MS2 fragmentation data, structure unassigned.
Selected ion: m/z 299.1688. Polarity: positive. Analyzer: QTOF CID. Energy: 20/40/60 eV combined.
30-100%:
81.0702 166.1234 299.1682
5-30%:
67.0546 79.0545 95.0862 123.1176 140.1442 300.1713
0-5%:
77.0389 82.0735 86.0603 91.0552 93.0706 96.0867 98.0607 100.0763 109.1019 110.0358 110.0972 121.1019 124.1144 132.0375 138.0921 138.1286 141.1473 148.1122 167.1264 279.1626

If [M+H]+ is correct, the neutral compound is 299.1688 - 1.0073 = 298.1615 Da.
Candidate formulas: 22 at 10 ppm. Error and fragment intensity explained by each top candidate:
C9H18N10O2 +0.3 ppm, 65%
C14H20F2N4O +3.4 ppm, 82%
C13H22N4O4 -8.7 ppm, 81%
C9H23FN6O2S +9.4 ppm, 72%
No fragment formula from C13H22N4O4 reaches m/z 132.0375, yet C14H20F2N4O explains it as C4H4F2N3+.
Best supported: C14H20F2N4O, mass error +3.4 ppm, RDBE 6.
Fragment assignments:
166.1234 C10H16NO+, loss of C4H5F2N3
140.1442 C9H18N+, loss of C5H3F2N3O
95.0862 C7H11+, loss of C7H10F2N4O
81.0702 C6H9+, loss of C8H12F2N4O
79.0545 C6H7+, loss of C8H14F2N4O
Matched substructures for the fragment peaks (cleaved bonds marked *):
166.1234 *C(=O)N1CCC2(CCCC2)CC1
140.1442 *N1CCC2(CCCC2)CC1
Matched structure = N-[1-(difluoromethyl)-1H-pyrazol-4-yl]-8-azaspiro[4.5]decane-8-carboxamide, C14H20F2N4O, O=C(Nc1cnn(C(F)F)c1)N1CCC2(CCCC2)CC1
